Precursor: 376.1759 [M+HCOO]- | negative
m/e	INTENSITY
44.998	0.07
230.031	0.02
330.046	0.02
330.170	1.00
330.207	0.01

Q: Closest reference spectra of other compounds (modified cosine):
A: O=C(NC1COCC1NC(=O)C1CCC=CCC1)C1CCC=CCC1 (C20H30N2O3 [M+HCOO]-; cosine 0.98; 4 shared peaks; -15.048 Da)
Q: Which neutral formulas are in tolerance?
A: C13H26N5O3P (+1.1 ppm), C19H25NO4 (-2.0 ppm), C20H26FNS (+2.1 ppm), C12H25N7O2S (-4.1 ppm); 14 CHNOPSFCl formulas within 5 ppm
Q: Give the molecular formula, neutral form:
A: C19H25NO4
Q: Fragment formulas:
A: 330.170 C19H24NO4-, 44.998 CHO2-
Q: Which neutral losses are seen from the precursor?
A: CH2O2 (formic acid from the adduct) to 330.170
Q: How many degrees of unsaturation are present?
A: 8
Q: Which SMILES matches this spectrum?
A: CCc1ccccc1CC(=O)NC1CCOC2(C1)CC(C(=O)O)C2
Q: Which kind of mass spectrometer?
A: Orbitrap ID-X
Q: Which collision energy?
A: NCE 15%
